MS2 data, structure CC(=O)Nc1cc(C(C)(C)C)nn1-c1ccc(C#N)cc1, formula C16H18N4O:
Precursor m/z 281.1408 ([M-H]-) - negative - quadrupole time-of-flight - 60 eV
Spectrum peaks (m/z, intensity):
- MID-SIZE PEAKS, 5-30%: 90.034, 102.034 [C7H4N-], 115.029, 142.041, 146.073 [C8H8N3-], 148.088 [C8H10N3-], 166.041 [C10H4N3-], 178.052, 179.049, 181.052 [C10H5N4-], 205.051 [C12H5N4-], 206.059, 207.066 [C12H7N4-], 223.098 [C13H11N4-], 231.068, 233.082 [C14H9N4-], 246.092
- BIG PEAKS, 30-100%: 117.045 [C7H5N2-], 118.030, 247.098 [C15H11N4-]
CCS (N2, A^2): 183.9
